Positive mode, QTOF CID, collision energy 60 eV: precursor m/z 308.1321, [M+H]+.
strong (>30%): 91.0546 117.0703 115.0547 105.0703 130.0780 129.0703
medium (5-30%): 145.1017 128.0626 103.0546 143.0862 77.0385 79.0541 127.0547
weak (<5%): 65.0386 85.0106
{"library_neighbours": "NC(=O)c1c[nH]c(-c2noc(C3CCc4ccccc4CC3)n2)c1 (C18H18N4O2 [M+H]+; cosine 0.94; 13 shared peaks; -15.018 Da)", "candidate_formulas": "C16H21NO3S (+2.0 ppm), C12H21NO8 (-6.2 ppm), C9H18FN7O2S (+7.0 ppm), C9H21F3N3O3P (-7.9 ppm), C8H20ClF2N5O3 (+8.3 ppm); 32 CHNOPSFCl formulas within 10 ppm", "formula": "C16H21NO3S", "fragments": "130.0780 C10H10+, 117.0703 C9H9+, 115.0547 C9H7+, 105.0703 C8H9+, 91.0546 C7H7+", "smiles": "O=C(NCC1CCCc2ccccc21)C1CCS(=O)(=O)C1", "name": "1,1-dioxo-N-[(1,2,3,4-tetrahydronaphthalen-1-yl)methyl]-1lambda6-thiolane-3-carboxamide"}
